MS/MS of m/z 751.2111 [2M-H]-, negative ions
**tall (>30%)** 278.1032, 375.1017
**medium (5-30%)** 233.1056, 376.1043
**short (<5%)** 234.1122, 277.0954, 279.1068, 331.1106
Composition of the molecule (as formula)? C18H20N2O5S. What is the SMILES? COc1cc(C(=O)N2CCCC(C(=O)O)C2)ccc1OCc1cscn1. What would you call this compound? 1-{3-methoxy-4-[(1,3-thiazol-4-yl)methoxy]benzoyl}piperidine-3-carboxylic acid. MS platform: Bruker timsTOF Pro 2. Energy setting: 40 eV. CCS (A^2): 259.8.
